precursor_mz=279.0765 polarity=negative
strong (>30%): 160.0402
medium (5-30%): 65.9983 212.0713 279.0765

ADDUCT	[M-H]-
NEUTRAL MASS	280.0848
CANDIDATE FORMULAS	C13H16ClF3O (-1.4 ppm), C9H9FN8O2 (+1.9 ppm), C16H12N2O3 (-3.6 ppm); 18 CHNOPSFCl formulas within 5 ppm
FORMULA	C16H12N2O3
PRECURSOR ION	C16H11N2O3-
FRAGMENTS	160.0402 C9H6NO2-
GROUPS	amide, phenol, nitrile, benzene ring
SMILES	N#CC(=Cc1ccc(O)c(O)c1)C(=O)Nc1ccccc1
INSTRUMENT	Orbitrap ID-X
COLLISION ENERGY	NCE 30
